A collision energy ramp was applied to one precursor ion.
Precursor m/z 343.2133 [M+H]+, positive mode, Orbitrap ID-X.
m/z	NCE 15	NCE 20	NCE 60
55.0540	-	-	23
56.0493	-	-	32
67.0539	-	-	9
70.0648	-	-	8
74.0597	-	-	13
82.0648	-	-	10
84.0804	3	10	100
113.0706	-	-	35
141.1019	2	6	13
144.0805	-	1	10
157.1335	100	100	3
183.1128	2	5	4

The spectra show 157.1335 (C8H17N2O+) as the strongest signal at low energy, with 84.0804 (C5H10N+) taking its place at high energy.
1. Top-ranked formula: C19H26N4O2
2. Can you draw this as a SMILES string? CC(=O)N(C)C1CCN(C(=O)NCCc2cccc3[nH]ccc23)CC1
